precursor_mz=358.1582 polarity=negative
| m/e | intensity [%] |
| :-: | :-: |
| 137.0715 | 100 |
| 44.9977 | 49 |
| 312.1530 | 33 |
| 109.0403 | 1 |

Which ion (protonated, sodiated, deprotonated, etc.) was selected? [M+HCOO]-. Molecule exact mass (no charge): 313.1602. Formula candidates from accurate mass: C15H21F2N3O2 (-0.6 ppm), C8H21F2N9S (-2.8 ppm), C18H20FN3O (+3.1 ppm), C11H28N3O3PS (+3.5 ppm), C8H18F3N9O (+4.3 ppm); 15 CHNOPSFCl formulas within 5 ppm. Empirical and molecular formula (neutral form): C15H21F2N3O2. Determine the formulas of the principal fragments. 312.1530 C15H20F2N3O2-; 137.0715 C7H9N2O-. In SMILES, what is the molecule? CCOc1cccc(NC(=O)NC2(C)CCC(F)(F)CC2)n1. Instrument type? Orbitrap ID-X. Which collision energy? NCE 20%.
